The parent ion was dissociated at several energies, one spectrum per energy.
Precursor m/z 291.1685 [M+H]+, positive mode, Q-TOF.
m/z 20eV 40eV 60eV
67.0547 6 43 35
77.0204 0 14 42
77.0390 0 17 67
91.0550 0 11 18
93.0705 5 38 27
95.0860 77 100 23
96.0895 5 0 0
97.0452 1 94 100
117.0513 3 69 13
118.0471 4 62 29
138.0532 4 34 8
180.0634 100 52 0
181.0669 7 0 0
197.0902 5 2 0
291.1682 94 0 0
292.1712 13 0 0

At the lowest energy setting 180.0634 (C7H9F3NO+) is the base peak; at the highest, 97.0452 (C6H6F+) is.
{"formula": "C14H21F3N2O", "smiles": "O=C(NC(C1CC1)C1CC1)N1CCC(C(F)(F)F)CC1", "name": "N-(dicyclopropylmethyl)-4-(trifluoromethyl)piperidine-1-carboxamide"}
